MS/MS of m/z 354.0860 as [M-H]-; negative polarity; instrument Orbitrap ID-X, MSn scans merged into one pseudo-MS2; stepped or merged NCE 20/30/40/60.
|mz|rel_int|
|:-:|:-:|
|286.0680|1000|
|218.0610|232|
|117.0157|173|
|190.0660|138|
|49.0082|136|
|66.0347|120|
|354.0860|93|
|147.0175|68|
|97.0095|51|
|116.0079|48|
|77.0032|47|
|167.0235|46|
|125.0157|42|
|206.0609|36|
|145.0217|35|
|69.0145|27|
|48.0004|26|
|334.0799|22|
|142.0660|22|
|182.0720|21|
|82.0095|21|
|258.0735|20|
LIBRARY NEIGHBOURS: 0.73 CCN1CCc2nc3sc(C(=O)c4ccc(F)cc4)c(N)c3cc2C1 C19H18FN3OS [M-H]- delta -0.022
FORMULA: C16H13F4N3O2
FRAGMENTS: 167.0235 C5H3F4N2-; 147.0175 C5H2F3N2-; 145.0217 C5H3F2N2O-; 66.0347 C4H4N-; 49.0082 C4H-
GROUPS: amide; alcohol; benzene ring
SMILES: c1ccn(-c2ccccc2C(=O)N2N=C(C(F)F)CC2(O)C(F)F)c1
